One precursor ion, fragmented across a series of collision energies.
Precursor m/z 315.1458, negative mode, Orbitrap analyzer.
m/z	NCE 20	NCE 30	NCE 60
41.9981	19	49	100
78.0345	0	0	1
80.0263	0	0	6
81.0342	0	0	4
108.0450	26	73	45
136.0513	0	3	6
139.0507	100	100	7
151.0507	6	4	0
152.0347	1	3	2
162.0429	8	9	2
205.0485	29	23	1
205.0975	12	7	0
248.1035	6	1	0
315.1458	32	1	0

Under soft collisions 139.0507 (C6H7N2O2-) leads; under hard collisions 41.9981 (CNO-) leads.
1. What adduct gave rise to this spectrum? [M-H]-
2. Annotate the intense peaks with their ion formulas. 205.0975 C11H13N2O2-, 139.0507 C6H7N2O2-, 108.0450 C6H6NO-, 41.9981 CNO-
3. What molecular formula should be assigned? C16H20N4O3
4. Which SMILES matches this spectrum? CC(C)C(NC(=O)c1cccc(=O)n1C)c1nc(C2CC2)no1
